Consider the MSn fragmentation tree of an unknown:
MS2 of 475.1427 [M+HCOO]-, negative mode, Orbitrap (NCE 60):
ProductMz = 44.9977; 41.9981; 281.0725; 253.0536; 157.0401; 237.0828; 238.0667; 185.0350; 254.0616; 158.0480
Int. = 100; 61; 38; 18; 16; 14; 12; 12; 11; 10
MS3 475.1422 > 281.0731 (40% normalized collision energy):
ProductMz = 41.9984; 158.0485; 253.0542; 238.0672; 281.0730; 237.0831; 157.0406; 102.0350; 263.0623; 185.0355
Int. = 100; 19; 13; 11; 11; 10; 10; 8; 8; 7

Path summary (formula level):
C25H20FN4O5- -(C9H10N2O3)-> C16H10FN2O2-
Question: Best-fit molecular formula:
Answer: C24H19FN4O3
Question: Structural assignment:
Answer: NC(=O)Nc1ccc(CNC(=O)c2ccccc2-c2ncc(-c3ccc(F)cc3)o2)cc1
